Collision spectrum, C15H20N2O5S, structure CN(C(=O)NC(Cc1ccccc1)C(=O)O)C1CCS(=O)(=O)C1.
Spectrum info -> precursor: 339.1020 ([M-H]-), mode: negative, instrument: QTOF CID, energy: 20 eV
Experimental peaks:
strong (>30%): 164.0716 [C9H10NO2-] 190.0510 [C10H8NO3-]
medium (5-30%): 147.0449 [C9H7O2-] 221.0928 [C11H13N2O3-] 339.1016 [C15H19N2O5S-]
Collision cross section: 190.3
